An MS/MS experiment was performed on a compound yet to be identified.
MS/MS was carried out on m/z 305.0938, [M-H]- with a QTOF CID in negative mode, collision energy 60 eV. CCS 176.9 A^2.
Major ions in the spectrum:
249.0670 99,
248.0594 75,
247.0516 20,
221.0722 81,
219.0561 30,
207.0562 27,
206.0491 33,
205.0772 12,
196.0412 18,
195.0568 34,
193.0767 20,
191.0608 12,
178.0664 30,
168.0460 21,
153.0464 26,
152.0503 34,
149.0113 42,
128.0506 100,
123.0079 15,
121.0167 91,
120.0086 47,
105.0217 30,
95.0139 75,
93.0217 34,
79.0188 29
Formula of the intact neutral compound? C18H14N2O3. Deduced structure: O=C(Nc1ccc2c(c1)OCCO2)c1ccc2ncccc2c1. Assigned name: N-(2,3-dihydro-1,4-benzodioxin-6-yl)quinoline-6-carboxamide.
